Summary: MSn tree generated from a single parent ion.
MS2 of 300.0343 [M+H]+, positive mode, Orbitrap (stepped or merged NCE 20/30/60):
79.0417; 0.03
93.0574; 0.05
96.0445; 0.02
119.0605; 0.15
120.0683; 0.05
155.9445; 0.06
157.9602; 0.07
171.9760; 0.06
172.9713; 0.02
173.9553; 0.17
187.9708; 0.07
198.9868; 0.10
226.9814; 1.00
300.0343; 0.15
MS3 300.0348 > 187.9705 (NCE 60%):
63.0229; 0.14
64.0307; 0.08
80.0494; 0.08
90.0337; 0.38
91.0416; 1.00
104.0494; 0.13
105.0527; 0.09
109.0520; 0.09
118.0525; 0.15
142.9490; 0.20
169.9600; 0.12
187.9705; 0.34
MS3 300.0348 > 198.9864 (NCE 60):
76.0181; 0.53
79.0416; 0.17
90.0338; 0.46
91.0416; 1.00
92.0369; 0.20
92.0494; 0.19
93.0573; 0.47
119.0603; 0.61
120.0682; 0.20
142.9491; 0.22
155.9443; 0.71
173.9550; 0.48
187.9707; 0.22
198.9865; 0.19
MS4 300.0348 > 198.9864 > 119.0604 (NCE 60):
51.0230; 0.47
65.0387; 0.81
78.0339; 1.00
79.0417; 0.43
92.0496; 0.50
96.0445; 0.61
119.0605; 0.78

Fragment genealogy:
C11H15BrN3O2+ -(C4H7NO2)-> C7H8BrN2+ -(BrH)-> C7H7N2+
Suggest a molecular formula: C11H14BrN3O2. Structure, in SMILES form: CN(C)c1ncc(Br)cc1C(=O)N1CC(O)C1.
